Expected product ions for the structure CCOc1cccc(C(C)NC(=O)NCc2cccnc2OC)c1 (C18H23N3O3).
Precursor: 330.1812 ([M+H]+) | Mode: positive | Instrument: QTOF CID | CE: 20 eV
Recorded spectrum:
<peaks>
m=92.050 i=0.07
m=110.061 i=0.04
m=121.065 i=0.02
m=122.061 i=1.00
m=139.088 i=0.23
m=149.097 i=0.16
m=270.150 i=0.13
m=313.155 i=0.08
m=330.182 i=0.13
</peaks>
Ion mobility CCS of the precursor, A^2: 177.2
